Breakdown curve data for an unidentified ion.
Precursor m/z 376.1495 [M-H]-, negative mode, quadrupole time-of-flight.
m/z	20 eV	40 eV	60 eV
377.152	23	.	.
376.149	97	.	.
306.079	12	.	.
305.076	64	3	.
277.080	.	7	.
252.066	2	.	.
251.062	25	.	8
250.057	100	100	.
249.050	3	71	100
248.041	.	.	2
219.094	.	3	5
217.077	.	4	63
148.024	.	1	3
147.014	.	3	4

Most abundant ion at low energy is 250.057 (C15H10N2S-); at high energy it is 249.050 (C15H9N2S-).
1. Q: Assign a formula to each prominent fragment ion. 305.076 C18H13N2OS-; 250.057 C15H10N2S-; 249.050 C15H9N2S-; 217.077 C15H9N2-
2. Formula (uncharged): C22H23N3OS
3. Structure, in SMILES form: CC(Sc1nc(-c2ccccc2)c(-c2ccccc2)[nH]1)C(=O)N1CCCC1
